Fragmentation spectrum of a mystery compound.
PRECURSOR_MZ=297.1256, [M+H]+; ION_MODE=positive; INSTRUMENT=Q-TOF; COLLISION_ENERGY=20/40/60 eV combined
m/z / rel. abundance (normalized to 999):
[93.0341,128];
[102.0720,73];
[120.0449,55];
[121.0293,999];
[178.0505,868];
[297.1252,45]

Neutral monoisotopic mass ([M+H]+): 297.1256 - 1.0073 = 296.1183 Da
Formula: C14H17FN2O4, +3.7 ppm, RDBE 7 (one of 33 candidates at 10 ppm).
Working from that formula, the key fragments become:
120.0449 C7H6NO+, loss of C7H12FNO3
102.0720 C5H9FN+, loss of C9H9NO4
Answer: C14H17FN2O4, NC(=O)COc1ccc(C(=O)N2CC(F)CC2CO)cc1
